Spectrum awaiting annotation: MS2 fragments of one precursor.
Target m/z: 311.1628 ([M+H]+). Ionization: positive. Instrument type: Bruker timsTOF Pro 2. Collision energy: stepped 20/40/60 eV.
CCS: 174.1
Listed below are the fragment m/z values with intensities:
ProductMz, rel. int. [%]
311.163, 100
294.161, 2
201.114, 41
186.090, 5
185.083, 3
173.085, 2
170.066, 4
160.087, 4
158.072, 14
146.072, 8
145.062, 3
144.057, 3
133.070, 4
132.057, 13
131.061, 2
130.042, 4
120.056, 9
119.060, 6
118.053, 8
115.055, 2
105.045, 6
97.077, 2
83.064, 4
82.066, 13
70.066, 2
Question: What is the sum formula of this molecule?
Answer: C16H18N6O
Question: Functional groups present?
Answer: tertiary amine, aniline nitrogen, nitrile, pyridine, piperazine
Question: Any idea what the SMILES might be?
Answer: n1ccc(N2CCN(C)C(c3nc(C4CC4)no3)C2)c(C#N)c1
